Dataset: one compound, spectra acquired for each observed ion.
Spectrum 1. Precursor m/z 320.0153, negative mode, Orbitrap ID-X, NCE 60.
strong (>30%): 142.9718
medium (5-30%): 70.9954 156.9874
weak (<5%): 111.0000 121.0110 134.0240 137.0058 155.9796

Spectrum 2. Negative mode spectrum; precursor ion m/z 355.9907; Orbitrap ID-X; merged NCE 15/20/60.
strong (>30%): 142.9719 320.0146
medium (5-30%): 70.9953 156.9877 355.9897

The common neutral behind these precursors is 321.0226 from 320.0153 as [M-H]-, 321.0213 from 355.9907 as [M+Cl]-.
{"formula": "C15H12ClNO3S", "smiles": "O=C(CSc1ccc(Cl)cc1)Nc1ccc2c(c1)OCO2"}
